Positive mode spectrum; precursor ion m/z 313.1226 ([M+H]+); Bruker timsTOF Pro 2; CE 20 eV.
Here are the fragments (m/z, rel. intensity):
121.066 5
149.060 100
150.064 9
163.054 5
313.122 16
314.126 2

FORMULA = C14H20N2O4S
FRAGMENTS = 149.060 C9H9O2+, 121.066 C8H9O+
SMILES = COC(=O)c1ccc(CNS(=O)(=O)N2CCCCC2)cc1
